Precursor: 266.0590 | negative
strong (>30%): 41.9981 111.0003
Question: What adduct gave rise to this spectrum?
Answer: [M-H]-
Question: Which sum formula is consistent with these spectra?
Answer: C13H14ClNO3
Question: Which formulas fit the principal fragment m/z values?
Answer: 111.0003 C6H4Cl-, 41.9981 CNO-
Question: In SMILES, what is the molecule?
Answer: O=C(O)C1CCN(C(=O)c2ccc(Cl)cc2)CC1
Question: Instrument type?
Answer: Orbitrap ID-X
Question: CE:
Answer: NCE 60
